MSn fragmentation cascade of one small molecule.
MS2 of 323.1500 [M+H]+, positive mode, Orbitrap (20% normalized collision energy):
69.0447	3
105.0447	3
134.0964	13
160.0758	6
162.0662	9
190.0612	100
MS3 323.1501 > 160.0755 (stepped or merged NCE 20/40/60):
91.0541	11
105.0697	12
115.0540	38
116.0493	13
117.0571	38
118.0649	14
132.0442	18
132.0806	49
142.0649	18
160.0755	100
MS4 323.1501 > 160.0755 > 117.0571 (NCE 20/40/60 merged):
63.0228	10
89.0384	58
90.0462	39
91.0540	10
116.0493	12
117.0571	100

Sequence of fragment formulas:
C18H19N4O2+ -(C8H9N3O)-> C10H10NO+ -(C2H3O)-> C8H7N+
What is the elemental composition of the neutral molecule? C18H18N4O2
Assigned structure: Cc1nc(Cn2cccc2C(=O)N2c3ccccc3CC2C)no1
Substance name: 2-METHYL-1-{1-[(5-METHYL-1,2,4-OXADIAZOL-3-YL)METHYL]-1H-PYRROLE-2-CARBONYL}-2,3-DIHYDRO-1H-INDOLE
